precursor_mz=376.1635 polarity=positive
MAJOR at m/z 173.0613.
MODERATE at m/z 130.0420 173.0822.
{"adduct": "[M+Na]+", "neutral_mass": "353.1739", "candidate_formulas": "C20H23N3O3 (+1.0 ppm), C8H23F4N9S (+2.7 ppm), C15H32ClN3S2 (+4.7 ppm), C8H20F5N9O (+9.0 ppm); 47 CHNOPSFCl formulas within 10 ppm", "formula": "C20H23N3O3", "fragments": "173.0822 C9H12NNaO+; 173.0613 C11H9O2+", "smiles": "CCc1ccc2occ(C(=O)N3CCCCC3c3noc(CC)n3)c2c1", "instrument": "Bruker timsTOF Pro 2", "collision_energy": "40 eV", "ccs": "214.5"}
